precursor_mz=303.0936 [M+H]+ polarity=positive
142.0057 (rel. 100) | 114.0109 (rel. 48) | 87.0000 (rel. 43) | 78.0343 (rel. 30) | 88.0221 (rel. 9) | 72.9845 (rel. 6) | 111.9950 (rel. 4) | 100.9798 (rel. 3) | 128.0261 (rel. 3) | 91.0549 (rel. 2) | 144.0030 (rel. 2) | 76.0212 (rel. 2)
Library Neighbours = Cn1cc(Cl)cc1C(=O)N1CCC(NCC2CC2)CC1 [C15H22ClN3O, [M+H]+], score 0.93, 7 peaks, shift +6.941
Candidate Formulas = C13H19ClN2O2S (+2.5 ppm), C9H9F3N8O (+3.9 ppm), C19H14N2S (-4.8 ppm); 55 CHNOPSFCl formulas within 10 ppm
Formula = C13H19ClN2O2S
Fragments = 142.0057 C6H5ClNO+; 114.0109 C5H5ClN+; 111.9950 C5H3ClN+; 88.0221 C3H6NS+; 78.0343 C5H4N+
Smiles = C1CN(C(=O)c2cc(Cl)cn2C)CCS(=O)C1(C)C
Instrument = Bruker timsTOF Pro 2
Collision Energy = 60 eV
Ccs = 164.6
